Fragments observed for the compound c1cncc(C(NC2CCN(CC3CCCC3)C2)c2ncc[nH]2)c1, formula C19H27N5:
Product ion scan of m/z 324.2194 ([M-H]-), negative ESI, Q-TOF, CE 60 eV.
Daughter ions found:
#m/e;Relative intensity
92.0252;15
156.0575;44
157.0652;100
245.1754;9
CCS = 199.2
